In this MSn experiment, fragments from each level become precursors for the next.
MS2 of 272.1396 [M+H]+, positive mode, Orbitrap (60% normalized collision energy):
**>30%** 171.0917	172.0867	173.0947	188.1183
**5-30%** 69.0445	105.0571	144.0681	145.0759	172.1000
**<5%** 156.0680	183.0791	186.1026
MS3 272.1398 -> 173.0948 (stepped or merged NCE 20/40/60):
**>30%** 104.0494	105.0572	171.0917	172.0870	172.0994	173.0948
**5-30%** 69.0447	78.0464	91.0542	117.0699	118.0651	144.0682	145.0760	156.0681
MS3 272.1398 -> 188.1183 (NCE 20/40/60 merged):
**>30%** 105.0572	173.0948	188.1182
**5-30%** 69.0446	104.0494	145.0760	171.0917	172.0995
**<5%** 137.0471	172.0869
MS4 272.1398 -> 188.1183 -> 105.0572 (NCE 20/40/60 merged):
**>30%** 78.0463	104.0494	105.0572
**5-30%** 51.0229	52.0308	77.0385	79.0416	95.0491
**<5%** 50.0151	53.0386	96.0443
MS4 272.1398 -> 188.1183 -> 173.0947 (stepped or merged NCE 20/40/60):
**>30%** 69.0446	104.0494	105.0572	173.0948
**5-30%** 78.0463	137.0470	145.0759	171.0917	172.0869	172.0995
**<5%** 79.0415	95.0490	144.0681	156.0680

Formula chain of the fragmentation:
C15H18N3O2+ -(C5H7O2)-> C10H11N3+
C15H18N3O2+ -(C4H4O2)-> C11H14N3+ -(CH3)-> C10H11N3+
Question: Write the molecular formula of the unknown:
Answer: C15H17N3O2
Question: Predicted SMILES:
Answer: CC(NC(=O)C1(O)CC1)c1ccc(-n2ccnc2)cc1
